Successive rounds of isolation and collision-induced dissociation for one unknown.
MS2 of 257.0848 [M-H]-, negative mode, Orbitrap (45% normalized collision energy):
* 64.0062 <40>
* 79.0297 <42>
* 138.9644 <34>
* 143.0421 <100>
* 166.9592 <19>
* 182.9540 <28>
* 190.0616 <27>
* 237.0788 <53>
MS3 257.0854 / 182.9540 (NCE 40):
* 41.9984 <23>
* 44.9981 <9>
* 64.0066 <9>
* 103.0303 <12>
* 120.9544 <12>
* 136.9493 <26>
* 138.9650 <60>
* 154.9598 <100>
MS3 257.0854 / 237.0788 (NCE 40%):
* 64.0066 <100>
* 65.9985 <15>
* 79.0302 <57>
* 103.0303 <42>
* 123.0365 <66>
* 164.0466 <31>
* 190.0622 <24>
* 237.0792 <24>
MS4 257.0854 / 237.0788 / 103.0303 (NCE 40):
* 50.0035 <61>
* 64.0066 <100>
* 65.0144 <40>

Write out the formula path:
C10H11F2N4O2-, minus FH gives C10H10FN4O2-, minus C4H7FN2O2 gives C6H3N2-
Q: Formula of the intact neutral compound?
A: C10H12F2N4O2
Q: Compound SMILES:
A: Cn1c(NCC(C)(F)F)c(C#N)c(=O)n(C)c1=O
